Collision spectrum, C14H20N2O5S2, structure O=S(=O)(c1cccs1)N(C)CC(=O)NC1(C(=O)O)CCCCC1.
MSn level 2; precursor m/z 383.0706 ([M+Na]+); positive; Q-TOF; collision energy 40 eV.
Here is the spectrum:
98.0948 6
109.0396 5
175.0647 4
257.0044 44
257.9883 100
258.9857 6
259.9856 6
259.9901 12
